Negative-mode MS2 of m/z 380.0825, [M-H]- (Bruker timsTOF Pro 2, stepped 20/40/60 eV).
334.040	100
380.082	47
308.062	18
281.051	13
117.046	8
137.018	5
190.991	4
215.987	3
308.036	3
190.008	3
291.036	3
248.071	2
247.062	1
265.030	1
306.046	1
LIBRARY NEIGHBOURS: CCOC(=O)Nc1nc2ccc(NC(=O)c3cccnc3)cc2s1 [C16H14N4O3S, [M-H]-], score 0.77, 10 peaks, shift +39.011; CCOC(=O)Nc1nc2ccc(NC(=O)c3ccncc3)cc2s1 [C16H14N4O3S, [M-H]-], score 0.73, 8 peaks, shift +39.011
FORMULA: C18H15N5O3S
RDBE: 14
SMILES: CCOC(=O)Nc1nc2ccc(NC(=O)c3ccnc4[nH]ccc34)cc2s1
